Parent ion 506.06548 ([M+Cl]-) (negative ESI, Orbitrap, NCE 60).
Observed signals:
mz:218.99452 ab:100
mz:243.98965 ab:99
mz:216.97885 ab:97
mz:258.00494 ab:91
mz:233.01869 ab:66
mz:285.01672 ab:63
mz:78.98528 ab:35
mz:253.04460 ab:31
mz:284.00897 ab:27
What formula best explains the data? C17H19F2N7O3S2. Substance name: NVP-QAV-572. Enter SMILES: Cc1nc(NC(=O)NCCc2nnn(CCF)n2)sc1-c1ccc(S(C)(=O)=O)c(F)c1.
